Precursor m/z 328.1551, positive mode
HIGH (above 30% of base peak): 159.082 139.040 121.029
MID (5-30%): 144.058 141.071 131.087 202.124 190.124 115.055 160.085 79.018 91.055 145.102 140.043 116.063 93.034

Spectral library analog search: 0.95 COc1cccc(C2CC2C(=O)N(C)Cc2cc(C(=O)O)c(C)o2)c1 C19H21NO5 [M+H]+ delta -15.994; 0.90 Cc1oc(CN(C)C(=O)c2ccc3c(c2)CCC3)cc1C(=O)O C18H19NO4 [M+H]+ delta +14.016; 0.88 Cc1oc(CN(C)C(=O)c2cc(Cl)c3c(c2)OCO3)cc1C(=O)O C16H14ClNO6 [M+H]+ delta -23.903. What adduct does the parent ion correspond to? [M+H]+. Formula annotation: C19H21NO4. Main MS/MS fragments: 202.124 C13H16NO+, 190.124 C12H16NO+, 159.082 C11H11O+, 144.058 C10H8O+, 141.071 C11H9+, 139.040 C7H7O3+, 131.087 C10H11+, 121.029 C7H5O2+. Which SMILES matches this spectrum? Cc1ccccc1C1CC1C(=O)N(C)Cc1cc(C(=O)O)c(C)o1. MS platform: Bruker timsTOF Pro 2. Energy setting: 20/40/60 eV combined. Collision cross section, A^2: 180.2.
